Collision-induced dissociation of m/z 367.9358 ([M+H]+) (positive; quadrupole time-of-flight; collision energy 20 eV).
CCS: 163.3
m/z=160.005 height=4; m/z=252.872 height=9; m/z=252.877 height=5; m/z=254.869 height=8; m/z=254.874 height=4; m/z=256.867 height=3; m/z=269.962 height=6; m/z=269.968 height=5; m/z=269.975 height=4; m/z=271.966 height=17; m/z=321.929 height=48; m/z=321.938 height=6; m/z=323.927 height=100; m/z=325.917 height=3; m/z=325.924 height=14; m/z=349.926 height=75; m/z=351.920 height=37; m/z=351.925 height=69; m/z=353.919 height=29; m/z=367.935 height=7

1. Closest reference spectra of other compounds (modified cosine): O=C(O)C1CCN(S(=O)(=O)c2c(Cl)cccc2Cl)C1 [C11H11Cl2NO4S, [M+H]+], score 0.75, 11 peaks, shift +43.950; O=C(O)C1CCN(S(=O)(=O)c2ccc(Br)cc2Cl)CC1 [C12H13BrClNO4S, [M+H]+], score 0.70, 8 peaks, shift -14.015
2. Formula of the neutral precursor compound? C11H11BrClNO4S
3. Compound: 1-(4-bromo-2-chlorobenzenesulfonyl)pyrrolidine-3-carboxylic acid
4. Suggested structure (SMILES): c1(Cl)cc(Br)ccc1S(=O)(=O)N1CCC(C(=O)O)C1
